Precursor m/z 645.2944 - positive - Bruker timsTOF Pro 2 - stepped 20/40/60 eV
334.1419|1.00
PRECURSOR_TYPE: [2M+Na]+. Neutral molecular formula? C19H21NO3.
